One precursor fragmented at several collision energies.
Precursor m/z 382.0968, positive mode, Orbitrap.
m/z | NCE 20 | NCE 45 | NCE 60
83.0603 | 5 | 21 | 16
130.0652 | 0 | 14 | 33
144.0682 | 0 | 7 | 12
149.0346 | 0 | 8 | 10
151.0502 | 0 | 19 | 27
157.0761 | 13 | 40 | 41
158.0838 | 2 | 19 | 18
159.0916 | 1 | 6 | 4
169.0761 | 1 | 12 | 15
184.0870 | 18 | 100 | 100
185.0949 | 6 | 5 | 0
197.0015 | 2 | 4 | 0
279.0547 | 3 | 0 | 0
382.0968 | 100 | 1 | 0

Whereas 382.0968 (C18H16N5O3S+) is the most intense fragment under gentle conditions, 184.0870 (C11H10N3+) prevails under harsh ones.
Name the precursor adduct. [M+H]+. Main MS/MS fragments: 184.0870 C11H10N3+; 169.0761 C11H9N2+; 158.0838 C10H10N2+; 157.0761 C10H9N2+; 144.0682 C9H8N2+. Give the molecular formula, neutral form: C18H15N5O3S. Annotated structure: O=c1[nH]c2ccc(S(=O)(=O)N3Cc4cnn(-c5ccccc5)c4C3)cc2[nH]1.
